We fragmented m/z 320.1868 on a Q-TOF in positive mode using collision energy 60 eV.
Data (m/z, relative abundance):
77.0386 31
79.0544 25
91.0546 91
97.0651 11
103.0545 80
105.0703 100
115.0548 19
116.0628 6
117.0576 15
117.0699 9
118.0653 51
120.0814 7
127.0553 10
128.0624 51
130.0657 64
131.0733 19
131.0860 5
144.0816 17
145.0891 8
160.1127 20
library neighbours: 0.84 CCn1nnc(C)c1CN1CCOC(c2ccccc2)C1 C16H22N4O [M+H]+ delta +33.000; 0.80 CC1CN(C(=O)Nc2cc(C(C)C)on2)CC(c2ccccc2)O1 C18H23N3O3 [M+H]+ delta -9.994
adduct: [M+H]+
neutral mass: 319.1784
candidate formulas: C16H30FNS2 (-2.7 ppm), C18H25NO4 (+3.7 ppm), C16H22FN5O (-4.1 ppm), C13H26ClN5O2 (+6.3 ppm), C15H27ClFN3O (-9.9 ppm); 21 CHNOPSFCl formulas within 10 ppm
formula: C18H25NO4
fragments: 105.0703 C8H9+, 103.0545 C8H7+, 91.0546 C7H7+
rdbe: 7
smiles: O1CCC(C(O)C(=O)N2CC(C)OC(c3ccccc3)C2)CC1
